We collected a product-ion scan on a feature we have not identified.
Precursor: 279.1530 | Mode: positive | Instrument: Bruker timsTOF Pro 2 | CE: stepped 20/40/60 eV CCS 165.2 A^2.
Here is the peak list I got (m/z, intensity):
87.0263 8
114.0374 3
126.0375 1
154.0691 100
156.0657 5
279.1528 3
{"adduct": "[M+H]+", "formula": "C15H22N2OS", "groups": "amide, thiazole", "smiles": "c1(C(C)(C)NC(=O)CC2C=CCC2)nc(C)c(C)s1", "name": "2-(cyclopent-2-en-1-yl)-N-[2-(4,5-dimethyl-1,3-thiazol-2-yl)propan-2-yl]acetamide"}
